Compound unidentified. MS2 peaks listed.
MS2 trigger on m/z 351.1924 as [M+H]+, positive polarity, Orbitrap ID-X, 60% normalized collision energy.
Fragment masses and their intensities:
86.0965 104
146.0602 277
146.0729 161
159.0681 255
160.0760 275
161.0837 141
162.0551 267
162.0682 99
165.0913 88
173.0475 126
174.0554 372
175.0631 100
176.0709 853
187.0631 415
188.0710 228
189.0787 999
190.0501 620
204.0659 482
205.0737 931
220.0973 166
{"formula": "C18H26N2O5", "smiles": "COc1cc2c(cc1OC)CN(C(=O)NC(CC(C)C)C(=O)O)CC2"}
